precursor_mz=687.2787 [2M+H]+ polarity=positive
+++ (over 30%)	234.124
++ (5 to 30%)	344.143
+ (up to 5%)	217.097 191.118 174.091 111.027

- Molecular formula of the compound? C18H21N3O2S
- For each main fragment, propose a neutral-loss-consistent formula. 234.124 C12H16N3O2+, 191.118 C11H15N2O+
- Structure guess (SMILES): CC(NC(=O)NCc1cccc(N2CCCC2=O)c1)c1cccs1
- Which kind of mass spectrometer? Bruker timsTOF Pro 2
- Which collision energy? 20 eV
- Collision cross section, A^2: 247.3
